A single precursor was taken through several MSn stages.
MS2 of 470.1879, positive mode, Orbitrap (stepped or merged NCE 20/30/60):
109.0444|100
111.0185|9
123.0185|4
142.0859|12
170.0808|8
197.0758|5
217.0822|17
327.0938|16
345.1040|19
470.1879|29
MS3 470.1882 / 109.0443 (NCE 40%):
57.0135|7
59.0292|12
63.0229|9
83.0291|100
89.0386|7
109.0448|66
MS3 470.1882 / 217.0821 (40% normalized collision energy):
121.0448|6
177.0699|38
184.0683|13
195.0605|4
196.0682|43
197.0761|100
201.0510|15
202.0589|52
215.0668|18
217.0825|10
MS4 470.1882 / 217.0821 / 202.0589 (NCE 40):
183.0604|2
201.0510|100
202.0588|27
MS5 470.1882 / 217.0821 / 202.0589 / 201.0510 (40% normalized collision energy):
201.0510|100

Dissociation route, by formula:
C25H26F2N3O4+, minus C18H20FN3O4 gives C7H6F+
Q: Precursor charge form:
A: [M+H]+
Q: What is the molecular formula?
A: C25H25F2N3O4
Q: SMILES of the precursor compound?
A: COC(=O)C1CCN(C(=O)c2cn(Cc3cccc(F)c3)nc2OCc2cccc(F)c2)CC1
